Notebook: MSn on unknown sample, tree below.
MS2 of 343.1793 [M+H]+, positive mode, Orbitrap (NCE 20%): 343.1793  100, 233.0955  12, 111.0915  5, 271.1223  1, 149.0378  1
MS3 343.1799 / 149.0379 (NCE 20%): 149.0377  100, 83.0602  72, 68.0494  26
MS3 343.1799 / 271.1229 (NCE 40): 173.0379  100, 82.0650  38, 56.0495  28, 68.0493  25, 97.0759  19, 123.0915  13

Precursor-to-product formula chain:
C15H27N4O3S+, minus C11H18N2O gives C4H9N2O2S+
C15H27N4O3S+, minus C4H8O gives C11H19N4O2S+
Formula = C15H26N4O3S
Smiles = Cc1nn(C)c(C)c1S(=O)(=O)NC1CCN(C2CCOCC2)C1
